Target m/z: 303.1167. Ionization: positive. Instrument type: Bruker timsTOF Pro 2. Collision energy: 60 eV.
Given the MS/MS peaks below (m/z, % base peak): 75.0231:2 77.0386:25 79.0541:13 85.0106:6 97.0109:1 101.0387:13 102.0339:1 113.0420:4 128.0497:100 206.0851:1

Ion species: [M+H]+. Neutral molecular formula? C16H18N2O2S. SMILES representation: O=C(NCC1(O)CCSCC1)c1ccc2ccccc2n1.
